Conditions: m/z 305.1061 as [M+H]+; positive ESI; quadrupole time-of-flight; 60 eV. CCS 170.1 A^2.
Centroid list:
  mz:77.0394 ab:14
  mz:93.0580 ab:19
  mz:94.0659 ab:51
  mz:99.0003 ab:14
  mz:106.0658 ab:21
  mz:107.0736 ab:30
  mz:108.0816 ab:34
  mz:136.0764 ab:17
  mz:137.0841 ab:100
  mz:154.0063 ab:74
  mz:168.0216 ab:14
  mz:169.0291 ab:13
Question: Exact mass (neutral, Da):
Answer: 304.0979
Question: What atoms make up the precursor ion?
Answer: C16H18ClN2O2+
Question: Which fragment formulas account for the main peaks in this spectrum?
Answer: 154.0063 C7H5ClNO+; 136.0764 C8H10NO+; 108.0816 C7H10N+; 107.0736 C7H9N+; 106.0658 C7H8N+; 99.0003 C5H4Cl+; 94.0659 C6H8N+; 93.0580 C6H7N+
Question: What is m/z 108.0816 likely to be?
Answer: C7H10N+
Question: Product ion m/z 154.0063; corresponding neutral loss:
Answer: C9H13NO
Question: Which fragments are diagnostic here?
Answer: 77.0394 = phenyl
Question: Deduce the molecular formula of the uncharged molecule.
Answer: C16H17ClN2O2
Question: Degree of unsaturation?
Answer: 9
Question: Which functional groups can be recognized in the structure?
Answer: methoxy; aniline nitrogen; benzene ring; pyridine; aryl chloride
Question: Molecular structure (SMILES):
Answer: COc1cc(C)nc(CN2CCOc3c(Cl)cccc32)c1
Question: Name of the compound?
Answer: 8-chloro-4-[(4-methoxy-6-methylpyridin-2-yl)methyl]-3,4-dihydro-2H-1,4-benzoxazine
